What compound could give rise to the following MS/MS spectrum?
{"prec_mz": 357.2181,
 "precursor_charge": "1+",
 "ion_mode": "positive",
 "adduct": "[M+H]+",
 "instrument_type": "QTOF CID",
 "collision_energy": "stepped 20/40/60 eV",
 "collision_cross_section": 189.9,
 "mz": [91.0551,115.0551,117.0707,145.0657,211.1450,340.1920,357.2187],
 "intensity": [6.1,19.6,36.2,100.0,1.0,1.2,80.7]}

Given [M+H]+, one obtains M = 357.2181 - 1.0073 = 356.2108 Da.
Elemental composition C21H28N2O3 (+2.3 ppm, RDBE 9), picked from 42 formulas within 10 ppm.
Fragments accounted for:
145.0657 C10H9O+, loss of C11H20N2O2
117.0707 C9H9+, loss of C12H20N2O3
115.0551 C9H7+, loss of C12H22N2O3
91.0551 C7H7+, loss of C14H22N2O3; benzyl/tropylium
Product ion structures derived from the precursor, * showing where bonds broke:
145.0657 *C(=O)c1cccc2c1CCC2
117.0707 *c1cccc2c1CCC2
115.0551 *c1cccc2c1CCC2
Best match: NC(=O)C1CCOC1CC1CCN(C(=O)c2cccc3c2CCC3)CC1 [C21H28N2O3]
Isomeric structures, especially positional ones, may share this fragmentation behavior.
